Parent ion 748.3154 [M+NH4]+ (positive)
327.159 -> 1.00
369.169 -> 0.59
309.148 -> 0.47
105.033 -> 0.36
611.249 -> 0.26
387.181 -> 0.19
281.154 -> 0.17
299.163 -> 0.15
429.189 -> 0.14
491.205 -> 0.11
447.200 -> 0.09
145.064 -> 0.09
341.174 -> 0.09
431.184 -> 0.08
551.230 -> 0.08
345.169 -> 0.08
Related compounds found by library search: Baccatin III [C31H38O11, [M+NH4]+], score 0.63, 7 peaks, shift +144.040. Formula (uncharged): C37H46O15. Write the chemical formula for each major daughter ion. 611.249 C33H39O11+; 105.033 C7H5O+. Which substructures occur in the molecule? ester, ketone, alcohol, benzene ring. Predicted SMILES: C=C1C(OC(C)=O)C(OC(=O)c2ccccc2)C(OC(C)=O)C(C)(C)C2OC(O)(C(C)C2=O)C2(OC(C)=O)CC(C)C(OC(C)=O)C2C1OC(C)=O. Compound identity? Kansuinin A. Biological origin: Euphorbia kansui. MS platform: Orbitrap ID-X. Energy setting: 20% (normalized).
